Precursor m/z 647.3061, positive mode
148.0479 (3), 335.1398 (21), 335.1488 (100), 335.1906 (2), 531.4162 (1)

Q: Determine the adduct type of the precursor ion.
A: [2M+Na]+
Q: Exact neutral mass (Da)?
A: 312.1586
Q: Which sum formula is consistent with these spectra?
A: C17H20N4O2
Q: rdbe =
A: 10
Q: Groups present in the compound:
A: tertiary amine; benzene ring; morpholine; furan
Q: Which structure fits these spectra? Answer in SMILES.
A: c1ccc2cc(CN3CCOC(c4nncn4CC)C3)oc2c1
Q: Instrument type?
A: Bruker timsTOF Pro 2
Q: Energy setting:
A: 60 eV
Q: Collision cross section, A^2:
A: 237.3
